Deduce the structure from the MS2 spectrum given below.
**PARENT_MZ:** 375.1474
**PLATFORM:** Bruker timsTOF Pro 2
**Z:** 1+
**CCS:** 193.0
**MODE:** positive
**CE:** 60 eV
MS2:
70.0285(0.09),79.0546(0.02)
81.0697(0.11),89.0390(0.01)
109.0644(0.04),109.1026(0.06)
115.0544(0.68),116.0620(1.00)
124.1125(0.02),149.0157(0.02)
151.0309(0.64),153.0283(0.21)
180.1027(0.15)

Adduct [M+H]+ -> M = 375.1474 - 1.0073 = 374.1401 Da
Mass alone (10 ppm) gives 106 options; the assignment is C20H23ClN2O3, error +1.1 ppm, RDBE 10.
Identify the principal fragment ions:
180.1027 C10H14NO2+, loss of C10H10ClNO
151.0309 C9H8Cl+, loss of C11H16N2O3
116.0620 C9H8+, loss of C11H16ClN2O3
115.0544 C9H7+, loss of C11H17ClN2O3
81.0697 C6H9+, loss of C14H15ClN2O3
For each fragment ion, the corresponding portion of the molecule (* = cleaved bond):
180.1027 *C(C)N1C(=O)C2CCCCC2C1=O
151.0309 *C1CCc2cc(Cl)ccc21
116.0620 *c1ccc2c(c1)CCC2*
115.0544 *c1ccc2c(c1)CCC2*
The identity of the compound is CC(C(=O)NC1CCc2cc(Cl)ccc21)N1C(=O)C2CCCCC2C1=O, formula C20H23ClN2O3.
